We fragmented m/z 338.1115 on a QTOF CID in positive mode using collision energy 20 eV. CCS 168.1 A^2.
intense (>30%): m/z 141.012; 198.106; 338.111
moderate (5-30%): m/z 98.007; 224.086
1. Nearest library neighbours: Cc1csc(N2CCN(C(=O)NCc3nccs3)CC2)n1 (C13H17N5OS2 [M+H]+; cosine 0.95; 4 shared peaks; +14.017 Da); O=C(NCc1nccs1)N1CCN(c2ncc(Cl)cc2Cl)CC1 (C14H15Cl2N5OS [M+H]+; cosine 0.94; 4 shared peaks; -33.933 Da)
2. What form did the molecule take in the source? [M+H]+
3. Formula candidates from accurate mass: C11H20FN5O2S2 (-0.1 ppm), C13H18ClF6N (+3.0 ppm), C14H19N5OS2 (+3.3 ppm), C19H13F2N3O (+4.6 ppm), C9H17FN7O4P (-6.4 ppm); 74 CHNOPSFCl formulas within 10 ppm
4. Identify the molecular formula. C14H19N5OS2
5. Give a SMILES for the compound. Cc1nc(N2CCN(C(=O)NCc3nccs3)CC2)sc1C
